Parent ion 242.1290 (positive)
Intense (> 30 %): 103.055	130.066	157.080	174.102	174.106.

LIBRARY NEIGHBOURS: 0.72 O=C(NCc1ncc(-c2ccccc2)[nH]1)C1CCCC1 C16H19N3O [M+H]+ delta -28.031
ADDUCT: [M+H-CH3OH]+
CANDIDATE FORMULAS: C7H21ClFN7O (-0.3 ppm), C15H19N3O2 (+0.8 ppm), C14H24ClNO2 (-5.9 ppm), C8H16FN9O (+6.4 ppm); 13 CHNOPSFCl formulas within 10 ppm
FORMULA: C15H19N3O2
FRAGMENTS: 174.102 C10H12N3+, 130.066 C9H8N+, 103.055 C8H7+
SMILES: COc1c(C)ccc(NCc2noc(C3CC3)n2)c1C
INSTRUMENT: Bruker timsTOF Pro 2
COLLISION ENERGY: 40 eV
CCS: 156.9
